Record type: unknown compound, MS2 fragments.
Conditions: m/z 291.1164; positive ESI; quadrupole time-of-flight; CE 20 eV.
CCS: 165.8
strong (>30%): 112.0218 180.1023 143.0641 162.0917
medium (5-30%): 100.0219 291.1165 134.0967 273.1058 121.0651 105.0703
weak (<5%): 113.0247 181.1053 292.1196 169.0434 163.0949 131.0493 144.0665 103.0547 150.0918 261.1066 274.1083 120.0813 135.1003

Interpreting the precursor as [M+H]+ gives M = 291.1164 - 1.0073, i.e. 290.1091 Da.
My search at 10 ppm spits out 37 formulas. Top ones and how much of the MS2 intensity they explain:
C15H18N2O2S +0.8 ppm, 94%
C12H19FN2O3S -3.2 ppm, 91%
C10H19ClN6S +3.7 ppm, 88%
C8H15FN8OS +6.1 ppm, 95%
Equal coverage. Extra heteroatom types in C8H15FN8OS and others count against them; C15H18N2O2S stands (+0.8 ppm, RDBE 8).
Given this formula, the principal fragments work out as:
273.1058 C15H17N2OS+, loss of water (H2O)
180.1023 C10H14NO2+, loss of C5H5NS
162.0917 C10H12NO+, loss of C5H7NOS
143.0641 C6H11N2S+, loss of C9H8O2
134.0967 C9H12N+, loss of C6H7NO2S
121.0651 C8H9O+, loss of C7H10N2OS
112.0218 C5H6NS+, loss of C10H13NO2
105.0703 C8H9+, loss of C7H10N2O2S
100.0219 C4H6NS+, loss of C11H13NO2
The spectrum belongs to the C15H18N2O2S compound n1ccsc1CCN(C)C(=O)C(CO)c1ccccc1.
